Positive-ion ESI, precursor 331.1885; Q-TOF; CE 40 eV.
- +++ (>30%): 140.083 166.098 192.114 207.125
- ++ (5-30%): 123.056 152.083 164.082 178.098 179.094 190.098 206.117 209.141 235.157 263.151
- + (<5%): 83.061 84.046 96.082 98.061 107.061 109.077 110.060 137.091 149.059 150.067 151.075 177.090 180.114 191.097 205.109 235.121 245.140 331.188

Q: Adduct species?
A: [M+H]+
Q: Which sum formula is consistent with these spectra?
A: C16H22N6O2
Q: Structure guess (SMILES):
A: COc1cc(C)nc(N2CCN(C(=O)C(C)n3ccnc3)CC2)n1
